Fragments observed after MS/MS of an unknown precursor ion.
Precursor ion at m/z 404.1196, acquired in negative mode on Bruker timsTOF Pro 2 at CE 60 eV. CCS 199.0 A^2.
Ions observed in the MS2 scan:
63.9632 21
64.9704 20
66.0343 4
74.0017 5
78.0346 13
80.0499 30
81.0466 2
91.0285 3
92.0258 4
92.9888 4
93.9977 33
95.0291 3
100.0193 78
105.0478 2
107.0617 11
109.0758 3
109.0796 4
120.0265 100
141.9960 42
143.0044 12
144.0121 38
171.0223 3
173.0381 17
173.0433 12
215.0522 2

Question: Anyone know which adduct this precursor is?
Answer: [M-H]-
Question: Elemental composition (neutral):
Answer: C18H20FN5O3S
Question: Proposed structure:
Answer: CNS(=O)(=O)c1cc(C(=O)NC(c2cccc(F)c2)c2nccn2C)n(C)c1
